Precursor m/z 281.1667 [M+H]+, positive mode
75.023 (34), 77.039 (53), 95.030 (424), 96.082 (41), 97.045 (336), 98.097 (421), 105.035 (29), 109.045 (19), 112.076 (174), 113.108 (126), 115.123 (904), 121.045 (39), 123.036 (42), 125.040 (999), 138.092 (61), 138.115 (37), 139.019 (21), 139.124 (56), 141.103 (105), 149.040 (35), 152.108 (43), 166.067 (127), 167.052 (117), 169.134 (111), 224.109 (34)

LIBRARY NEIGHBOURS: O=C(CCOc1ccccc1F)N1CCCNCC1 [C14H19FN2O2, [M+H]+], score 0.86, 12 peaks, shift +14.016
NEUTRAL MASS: 280.1587
FORMULA: C15H21FN2O2
FRAGMENTS: 125.040 C7H6FO+, 115.123 C6H15N2+, 95.030 C6H4F+
SMILES: CC1CN(C(=O)CCOc2ccc(F)cc2)CC(C)N1
INSTRUMENT: Bruker timsTOF Pro 2
COLLISION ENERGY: 40 eV
CCS: 163.7
